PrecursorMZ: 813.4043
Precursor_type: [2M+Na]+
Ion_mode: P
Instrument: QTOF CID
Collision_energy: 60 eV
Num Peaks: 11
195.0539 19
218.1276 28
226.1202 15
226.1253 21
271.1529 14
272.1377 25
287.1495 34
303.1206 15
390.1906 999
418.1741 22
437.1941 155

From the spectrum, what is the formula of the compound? C20H25N7O2. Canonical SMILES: CC(C)c1nc(C2CCN(C(=O)C(C)n3nnc(-c4ccccc4)n3)CC2)no1.
